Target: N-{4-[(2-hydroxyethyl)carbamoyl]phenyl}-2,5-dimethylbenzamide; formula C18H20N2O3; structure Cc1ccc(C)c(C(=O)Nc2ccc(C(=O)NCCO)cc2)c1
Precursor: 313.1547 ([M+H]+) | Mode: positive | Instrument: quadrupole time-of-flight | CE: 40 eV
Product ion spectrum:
high (above 30% of base peak): m/z 133.065 [C9H9O+] 120.045 [C7H6NO+] 105.070 [C8H9+]
mid (5-30%): m/z 163.087 [C9H11N2O+] 92.050 [C6H6N+]
CCS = 180.7
